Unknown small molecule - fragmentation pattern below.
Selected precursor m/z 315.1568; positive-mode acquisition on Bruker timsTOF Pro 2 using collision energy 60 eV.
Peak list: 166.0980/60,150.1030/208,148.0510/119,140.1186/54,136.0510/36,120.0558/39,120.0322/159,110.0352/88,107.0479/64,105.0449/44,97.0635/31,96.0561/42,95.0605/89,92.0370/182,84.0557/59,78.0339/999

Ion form [M+H]+; neutral M computed as 315.1568 - 1.0073 = 314.1495.
Of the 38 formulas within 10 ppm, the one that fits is C15H18N6O2 (+1.3 ppm, RDBE 10).
Interpreting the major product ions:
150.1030 C8H12N3+, loss of C7H7N3O2
148.0510 C7H6N3O+, loss of C8H13N3O
95.0605 C5H7N2+, loss of C10H12N4O2
92.0370 C5H4N2+, loss of C10H15N4O2
78.0339 C5H4N+, loss of C10H15N5O2
Parts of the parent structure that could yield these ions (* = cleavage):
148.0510 *Cn1nc2ccccn2c1=O
95.0605 *CCc1cc(*)[nH]n1
92.0370 *CCc1cc(*)[nH]n1
Conclusion: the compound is CCCCc1cc(NC(=O)Cn2nc3ccccn3c2=O)[nH]n1, formula C15H18N6O2.
